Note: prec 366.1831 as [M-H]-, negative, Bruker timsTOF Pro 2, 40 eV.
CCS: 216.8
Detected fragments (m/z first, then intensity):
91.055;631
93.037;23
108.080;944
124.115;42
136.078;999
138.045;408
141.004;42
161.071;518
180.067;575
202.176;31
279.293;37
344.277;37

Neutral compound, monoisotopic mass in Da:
367.1896
Which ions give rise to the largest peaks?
138.045 C6H6N2O2-; 136.078 C8H10NO-; 91.055 C7H7-
What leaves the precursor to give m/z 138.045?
C15H18NO
Which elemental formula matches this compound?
C21H25N3O3
Output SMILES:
CC(C)c1cc(C(=O)NC2CCCN(Cc3ccccc3)C2=O)cc(O)n1
